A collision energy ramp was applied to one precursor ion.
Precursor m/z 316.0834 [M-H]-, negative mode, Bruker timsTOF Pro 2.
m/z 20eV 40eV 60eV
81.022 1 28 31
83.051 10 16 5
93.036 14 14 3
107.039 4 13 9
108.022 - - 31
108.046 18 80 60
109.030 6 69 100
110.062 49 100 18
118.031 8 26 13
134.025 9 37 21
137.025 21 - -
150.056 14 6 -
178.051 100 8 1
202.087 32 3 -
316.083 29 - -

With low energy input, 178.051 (C9H8NO3-) is the prominent product ion; with high energy input, 109.030 (C6H5O2-) is.
- Which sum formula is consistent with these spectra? C16H15NO6
- Structure, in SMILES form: Cc1oc(CNC(=O)C2COc3ccccc3O2)cc1C(=O)O
- Known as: 5-{[(2,3-dihydro-1,4-benzodioxin-2-yl)formamido]methyl}-2-methylfuran-3-carboxylic acid
